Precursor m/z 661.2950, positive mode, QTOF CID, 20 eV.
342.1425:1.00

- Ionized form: [2M+Na]+
- What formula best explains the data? C16H21N3O4
- MS2 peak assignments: 342.1425 C16H21N3NaO4+
